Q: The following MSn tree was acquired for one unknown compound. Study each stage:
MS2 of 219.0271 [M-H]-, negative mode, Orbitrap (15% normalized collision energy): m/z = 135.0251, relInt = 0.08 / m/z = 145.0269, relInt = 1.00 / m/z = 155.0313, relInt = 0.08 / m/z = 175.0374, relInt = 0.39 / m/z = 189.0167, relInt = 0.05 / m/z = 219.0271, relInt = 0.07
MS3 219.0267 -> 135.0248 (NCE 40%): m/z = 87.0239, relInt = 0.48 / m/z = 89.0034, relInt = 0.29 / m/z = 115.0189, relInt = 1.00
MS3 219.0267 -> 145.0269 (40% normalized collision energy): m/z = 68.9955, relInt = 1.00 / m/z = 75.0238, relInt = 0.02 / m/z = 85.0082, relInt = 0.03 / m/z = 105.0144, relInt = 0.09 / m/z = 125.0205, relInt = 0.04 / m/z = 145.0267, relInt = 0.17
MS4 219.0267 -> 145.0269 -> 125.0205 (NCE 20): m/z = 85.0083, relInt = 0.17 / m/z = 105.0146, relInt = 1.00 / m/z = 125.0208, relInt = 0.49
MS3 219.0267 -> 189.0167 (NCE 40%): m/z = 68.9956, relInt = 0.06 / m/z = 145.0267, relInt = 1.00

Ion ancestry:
C9H6F3O3- -(CH2F2O2)-> C8H4FO-
C9H6F3O3- -(C2H2O3)-> C7H4F3- -(FH)-> C7H3F2-
C9H6F3O3- -(CH2O)-> C8H4F3O2-
- MolecularFormula: C9H7F3O3
- Assigned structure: COc1cc(C(F)(F)F)ccc1C(=O)O
